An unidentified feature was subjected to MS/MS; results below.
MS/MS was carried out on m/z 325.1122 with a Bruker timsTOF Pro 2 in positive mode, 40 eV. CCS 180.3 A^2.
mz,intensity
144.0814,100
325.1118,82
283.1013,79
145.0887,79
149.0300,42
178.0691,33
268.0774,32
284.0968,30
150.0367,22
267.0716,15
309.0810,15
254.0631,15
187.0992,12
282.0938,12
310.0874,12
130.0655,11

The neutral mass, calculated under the [M+H]+ assumption, is 325.1122 - 1.0073 = 324.1049 Da.
Formula: C17H16N4OS, +1.4 ppm, RDBE 12 (one of 64 candidates at 10 ppm).
The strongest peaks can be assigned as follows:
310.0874 C16H14N4OS+, loss of a methyl radical (CH3)
309.0810 C16H13N4OS+, loss of CH4
283.1013 C15H15N4S+, loss of ketene (C2H2O)
267.0716 C14H11N4S+, loss of C3H6O
Best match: c1cnc(-c2nc(-c3ccc(NC(C)=O)cc3)c(CC)s2)cn1 [C17H16N4OS]
